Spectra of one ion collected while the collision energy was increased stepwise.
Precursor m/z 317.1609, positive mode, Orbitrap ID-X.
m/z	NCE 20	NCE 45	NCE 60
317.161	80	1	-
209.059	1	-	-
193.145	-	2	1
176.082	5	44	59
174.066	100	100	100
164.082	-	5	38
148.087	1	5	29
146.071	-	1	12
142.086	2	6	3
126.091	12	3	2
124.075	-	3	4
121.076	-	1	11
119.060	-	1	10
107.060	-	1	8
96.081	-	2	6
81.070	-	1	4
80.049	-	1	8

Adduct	[M+H]+
Formula	C16H20N4O3
Smiles	c1(C(=O)N2CCCC(CC(=O)O)C2)cnc2c(c1)c(C)nn2C
